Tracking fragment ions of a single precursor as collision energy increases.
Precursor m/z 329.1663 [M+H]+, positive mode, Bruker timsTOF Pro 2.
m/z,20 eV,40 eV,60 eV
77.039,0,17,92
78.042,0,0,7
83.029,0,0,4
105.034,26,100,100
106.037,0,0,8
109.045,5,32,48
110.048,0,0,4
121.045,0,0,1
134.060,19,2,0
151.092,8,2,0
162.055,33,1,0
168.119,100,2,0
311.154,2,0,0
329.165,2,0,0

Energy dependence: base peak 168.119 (C10H15FN+) at low CE -> 105.034 (C7H5O+) at high CE.
Question: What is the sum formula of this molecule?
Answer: C19H21FN2O2
Question: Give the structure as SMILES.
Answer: CC(CCc1cccc(F)c1)NC(=O)CNC(=O)c1ccccc1
